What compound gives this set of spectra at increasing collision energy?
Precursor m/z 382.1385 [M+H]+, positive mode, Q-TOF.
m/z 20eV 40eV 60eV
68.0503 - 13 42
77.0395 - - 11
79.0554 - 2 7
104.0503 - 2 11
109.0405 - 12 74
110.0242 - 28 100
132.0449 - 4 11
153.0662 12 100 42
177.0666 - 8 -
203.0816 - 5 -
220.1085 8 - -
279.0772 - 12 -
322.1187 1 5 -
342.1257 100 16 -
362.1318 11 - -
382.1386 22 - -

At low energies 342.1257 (C18H17FN3O3+) dominates the spectrum; 110.0242 (C5H4NO2+) does so at high energies.
Fragments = 362.1318 C18H18F2N3O3+; 342.1257 C18H17FN3O3+; 279.0772 C16H11N2O3+; 153.0662 C7H9N2O2+; 132.0449 C8H6NO+; 110.0242 C5H4NO2+; 68.0503 C4H6N+
Formula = C18H18F3N3O3
Smiles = O=C(NCCOc1ccc(C(F)(F)F)cc1)c1ncoc1C1C2CNC1C2
